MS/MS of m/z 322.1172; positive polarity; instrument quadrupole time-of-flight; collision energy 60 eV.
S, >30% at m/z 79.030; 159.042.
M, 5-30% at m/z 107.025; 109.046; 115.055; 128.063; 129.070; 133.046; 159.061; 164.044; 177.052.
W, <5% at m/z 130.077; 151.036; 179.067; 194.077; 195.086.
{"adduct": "[M+H]+", "neutral_mass": "321.1089", "precursor_ion": "C16H15F3N3O+", "fragments": "195.086 C11H11F2N+; 159.061 C11H8F+; 159.042 C8H6F3+; 129.070 C10H9+; 107.025 C5H3N2O+", "formula": "C16H14F3N3O", "rdbe": "10", "groups": "amide; benzene ring; pyrrolidine; trifluoromethyl", "smiles": "O=C(c1cnccn1)N1CCC(c2cccc(C(F)(F)F)c2)C1"}
